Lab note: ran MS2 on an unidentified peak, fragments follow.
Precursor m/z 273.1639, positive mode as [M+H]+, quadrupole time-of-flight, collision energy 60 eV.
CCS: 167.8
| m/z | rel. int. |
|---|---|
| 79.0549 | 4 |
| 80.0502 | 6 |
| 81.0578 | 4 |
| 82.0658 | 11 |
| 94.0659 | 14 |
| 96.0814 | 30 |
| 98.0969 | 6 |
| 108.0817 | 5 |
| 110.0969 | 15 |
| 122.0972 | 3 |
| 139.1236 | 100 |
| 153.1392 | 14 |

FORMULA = C13H24N2O2S
SMILES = CC1CC2(CCNCC2)CN1S(=O)(=O)C1(C)CC1
NAME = 3-methyl-2-[(1-methylcyclopropyl)sulfonyl]-2,8-diazaspiro[4.5]decane
